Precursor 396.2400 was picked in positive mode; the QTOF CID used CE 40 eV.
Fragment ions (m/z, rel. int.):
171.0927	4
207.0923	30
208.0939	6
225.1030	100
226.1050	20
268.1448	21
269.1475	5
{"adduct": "[M+H]+", "fragments": "268.1448 C16H18N3O+, 225.1030 C14H13N2O+, 207.0923 C14H11N2+, 171.0927 C11H11N2+", "formula": "C22H29N5O2", "smiles": "CC(=O)N1CCN(CCNC(=O)c2cc3ccccc3nc2N2CCCC2)CC1"}
